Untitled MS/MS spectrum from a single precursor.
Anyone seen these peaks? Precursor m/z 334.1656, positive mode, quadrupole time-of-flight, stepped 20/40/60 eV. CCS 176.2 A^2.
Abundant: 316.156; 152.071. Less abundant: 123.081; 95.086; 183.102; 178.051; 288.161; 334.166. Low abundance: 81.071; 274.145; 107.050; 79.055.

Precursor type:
[M+H]+
Monoisotopic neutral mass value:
333.1576
Which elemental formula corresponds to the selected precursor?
C18H24NO5+
Fragment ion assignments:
316.156 C18H22NO4+; 288.161 C17H22NO3+; 183.102 C10H15O3+; 178.051 C9H8NO3+; 152.071 C8H10NO2+; 123.081 C8H11O+; 95.086 C7H11+; 81.071 C6H9+
Annotate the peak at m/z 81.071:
C6H9+
In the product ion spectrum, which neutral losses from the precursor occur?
H2O (water) to 316.156, CH2O2 (formic acid (or H2O + CO)) to 288.161
Formula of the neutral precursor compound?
C18H23NO5
Sum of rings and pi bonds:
8
Key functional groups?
carboxylic acid; amide; benzene ring
Any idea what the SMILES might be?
O=C(O)CC1(CC(=O)Nc2cccc3c2OCCO3)CCCCC1
